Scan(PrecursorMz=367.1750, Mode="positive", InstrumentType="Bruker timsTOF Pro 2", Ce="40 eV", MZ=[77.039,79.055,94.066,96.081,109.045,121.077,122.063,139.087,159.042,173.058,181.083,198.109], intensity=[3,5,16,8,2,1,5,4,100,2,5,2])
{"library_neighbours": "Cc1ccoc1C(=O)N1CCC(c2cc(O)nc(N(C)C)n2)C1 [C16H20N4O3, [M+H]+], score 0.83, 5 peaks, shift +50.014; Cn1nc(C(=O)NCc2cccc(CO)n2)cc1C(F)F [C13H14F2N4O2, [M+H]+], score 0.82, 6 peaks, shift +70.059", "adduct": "[M+H]+", "neutral_mass": "366.1667", "formula": "C18H21F3N4O", "fragments": "181.083 C11H11F2+, 159.042 C8H6F3+, 96.081 C6H10N+", "rdbe": "9", "smiles": "CCCC(NC(=O)C1CCc2[nH]nnc2C1)c1cccc(C(F)(F)F)c1"}
